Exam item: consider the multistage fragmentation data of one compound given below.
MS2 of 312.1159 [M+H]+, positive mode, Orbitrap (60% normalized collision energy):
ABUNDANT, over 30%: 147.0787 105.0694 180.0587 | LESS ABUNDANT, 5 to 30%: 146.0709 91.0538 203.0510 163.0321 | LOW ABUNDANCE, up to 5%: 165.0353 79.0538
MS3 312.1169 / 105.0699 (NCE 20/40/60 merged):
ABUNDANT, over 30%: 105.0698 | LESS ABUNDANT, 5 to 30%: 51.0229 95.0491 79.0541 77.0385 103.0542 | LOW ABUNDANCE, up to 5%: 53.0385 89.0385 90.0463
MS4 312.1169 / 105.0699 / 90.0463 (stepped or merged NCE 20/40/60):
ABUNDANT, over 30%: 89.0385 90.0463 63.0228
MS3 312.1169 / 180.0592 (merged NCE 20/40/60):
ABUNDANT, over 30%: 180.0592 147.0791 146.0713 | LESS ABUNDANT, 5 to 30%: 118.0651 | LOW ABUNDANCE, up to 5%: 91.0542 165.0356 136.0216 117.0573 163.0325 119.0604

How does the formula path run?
C17H18N3OS+, minus C9H9N3OS gives C8H9+, minus CH3 gives C7H6+
C17H18N3OS+, minus C9H8O gives C8H10N3S+
Question: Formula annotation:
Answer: C17H17N3OS
Question: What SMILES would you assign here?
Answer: O=C(CCc1ccccc1)Nc1cc(-c2ccn[nH]2)sc1C
Question: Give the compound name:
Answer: N-[2-METHYL-5-(1H-PYRAZOL-5-YL)THIOPHEN-3-YL]-3-PHENYLPROPANAMIDE
